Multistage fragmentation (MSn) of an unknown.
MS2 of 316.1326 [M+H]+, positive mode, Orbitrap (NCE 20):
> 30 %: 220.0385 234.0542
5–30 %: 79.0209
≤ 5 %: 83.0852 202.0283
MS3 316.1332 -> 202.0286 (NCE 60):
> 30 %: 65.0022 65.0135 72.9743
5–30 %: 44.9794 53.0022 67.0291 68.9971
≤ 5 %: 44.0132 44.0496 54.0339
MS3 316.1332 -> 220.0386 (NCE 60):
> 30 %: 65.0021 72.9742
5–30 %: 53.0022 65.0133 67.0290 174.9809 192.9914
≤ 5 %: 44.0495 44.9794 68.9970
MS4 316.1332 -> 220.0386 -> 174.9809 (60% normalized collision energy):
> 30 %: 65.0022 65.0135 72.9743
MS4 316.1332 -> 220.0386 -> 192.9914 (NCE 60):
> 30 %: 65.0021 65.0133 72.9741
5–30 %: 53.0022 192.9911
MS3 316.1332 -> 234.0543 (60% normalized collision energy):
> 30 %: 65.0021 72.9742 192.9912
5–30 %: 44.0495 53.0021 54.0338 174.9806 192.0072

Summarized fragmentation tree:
C13H22N3O4S+ -(C7H14O)-> C6H8N3O3S+
C13H22N3O4S+ -(C7H12)-> C6H10N3O4S+ -(C2H7N)-> C4H3N2O4S+
C13H22N3O4S+ -(C6H10)-> C7H12N3O4S+
Formula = C13H21N3O4S
Name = methyl 5-[cyclohexyl(ethyl)sulfamoyl]-1H-pyrazole-3-carboxylate
Smiles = CCN(C1CCCCC1)S(=O)(=O)c1cc(C(=O)OC)n[nH]1
